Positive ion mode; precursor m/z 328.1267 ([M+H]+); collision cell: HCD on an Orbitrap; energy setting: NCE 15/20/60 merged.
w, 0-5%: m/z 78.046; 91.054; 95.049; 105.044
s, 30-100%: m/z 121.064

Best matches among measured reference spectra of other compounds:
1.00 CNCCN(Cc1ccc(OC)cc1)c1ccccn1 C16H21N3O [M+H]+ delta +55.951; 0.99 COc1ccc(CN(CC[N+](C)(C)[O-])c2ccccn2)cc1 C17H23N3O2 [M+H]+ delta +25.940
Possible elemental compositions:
C15H16F3N3O2 (-0.1 ppm), C13H13N9O2 (+0.6 ppm), C14H27Cl2NOS (+1.2 ppm), C12H20ClF6N (+1.8 ppm); 29 CHNOPSFCl formulas within 5 ppm
Give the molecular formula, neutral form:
C15H16F3N3O2
Key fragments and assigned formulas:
121.064 C8H9O+; 95.049 C6H7O+; 91.054 C7H7+
Proposed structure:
COc1ccc(CNC(=O)Cn2nc(C(F)(F)F)cc2C)cc1
